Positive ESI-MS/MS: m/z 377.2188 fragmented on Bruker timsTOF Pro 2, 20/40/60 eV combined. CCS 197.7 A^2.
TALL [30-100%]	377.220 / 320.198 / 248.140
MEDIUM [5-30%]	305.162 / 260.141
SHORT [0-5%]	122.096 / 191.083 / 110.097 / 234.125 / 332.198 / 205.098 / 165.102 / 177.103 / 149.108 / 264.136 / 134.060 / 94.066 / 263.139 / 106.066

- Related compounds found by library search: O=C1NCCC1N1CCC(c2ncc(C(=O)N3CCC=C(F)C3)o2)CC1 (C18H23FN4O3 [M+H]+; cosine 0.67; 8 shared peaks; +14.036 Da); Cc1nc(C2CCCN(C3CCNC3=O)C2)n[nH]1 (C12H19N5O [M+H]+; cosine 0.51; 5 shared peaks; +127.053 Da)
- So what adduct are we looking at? [M+H]+
- Molecular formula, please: C19H28N4O4
- Parent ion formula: C19H29N4O4+
- Label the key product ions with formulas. 320.198 C17H26N3O3+; 305.162 C15H21N4O3+; 248.140 C13H18N3O2+
- Double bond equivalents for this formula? 8
- Candidate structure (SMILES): CC1(C)COCCN1C(=O)c1cnc(C2CCN(C3CCNC3=O)CC2)o1
